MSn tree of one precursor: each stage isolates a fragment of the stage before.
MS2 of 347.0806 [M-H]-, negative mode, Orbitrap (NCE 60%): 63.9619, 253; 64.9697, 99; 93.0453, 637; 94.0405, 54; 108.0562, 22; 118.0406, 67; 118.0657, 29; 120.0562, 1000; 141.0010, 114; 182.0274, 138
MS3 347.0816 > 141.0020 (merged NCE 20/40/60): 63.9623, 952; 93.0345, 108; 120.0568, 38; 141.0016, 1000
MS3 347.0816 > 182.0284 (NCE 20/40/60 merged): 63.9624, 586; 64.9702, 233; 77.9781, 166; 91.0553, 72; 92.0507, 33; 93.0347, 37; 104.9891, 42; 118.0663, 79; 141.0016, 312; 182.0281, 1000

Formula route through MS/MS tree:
C15H15N4O4S- -(C9H10N4O2)-> C6H5O2S-
C15H15N4O4S- -(C7H7N3O2)-> C8H8NO2S-
Neutral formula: C15H16N4O4S
Inferred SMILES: O=C(O)c1ccccc1S(=O)(=O)N1CCN(c2cnccn2)CC1
